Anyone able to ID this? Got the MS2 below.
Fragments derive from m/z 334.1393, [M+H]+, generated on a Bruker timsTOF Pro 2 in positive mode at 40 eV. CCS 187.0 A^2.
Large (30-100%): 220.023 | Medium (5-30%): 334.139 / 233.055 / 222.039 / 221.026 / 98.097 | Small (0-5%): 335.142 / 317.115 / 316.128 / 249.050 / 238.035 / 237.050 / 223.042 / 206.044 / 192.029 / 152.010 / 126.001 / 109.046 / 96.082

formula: C17H20FN3OS
smiles: c1(F)ccc(Cc2nc(C(=O)NCC3CCCNC3)cs2)cc1
